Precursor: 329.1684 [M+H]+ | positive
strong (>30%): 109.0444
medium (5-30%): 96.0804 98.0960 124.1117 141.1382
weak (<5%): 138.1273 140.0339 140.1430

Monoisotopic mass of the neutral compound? 328.1621. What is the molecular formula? C16H25FN2O2S. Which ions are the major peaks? 141.1382 C8H17N2+, 124.1117 C8H14N+, 109.0444 C7H6F+, 98.0960 C6H12N+, 96.0804 C6H10N+. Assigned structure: CC(C)N1CCC(CNS(=O)(=O)Cc2ccc(F)cc2)CC1. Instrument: Orbitrap ID-X. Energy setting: NCE 60%.
